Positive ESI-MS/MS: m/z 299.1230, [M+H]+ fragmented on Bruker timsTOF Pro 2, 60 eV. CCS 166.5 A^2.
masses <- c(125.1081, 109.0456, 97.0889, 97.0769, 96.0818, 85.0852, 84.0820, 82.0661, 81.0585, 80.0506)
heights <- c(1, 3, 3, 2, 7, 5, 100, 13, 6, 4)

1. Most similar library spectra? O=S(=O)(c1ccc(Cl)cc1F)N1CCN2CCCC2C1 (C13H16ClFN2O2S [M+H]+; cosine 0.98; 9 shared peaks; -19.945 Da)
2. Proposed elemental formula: C14H19FN2O2S
3. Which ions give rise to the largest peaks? 96.0818 C6H10N+; 84.0820 C5H10N+; 82.0661 C5H8N+
4. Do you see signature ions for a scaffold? 109.0456 = fluorobenzyl
5. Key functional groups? tertiary amine, sulfonamide, benzene ring, piperazine, pyrrolidine, aryl fluoride
6. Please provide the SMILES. Cc1cc(S(=O)(=O)N2CCN3CCCC3C2)ccc1F
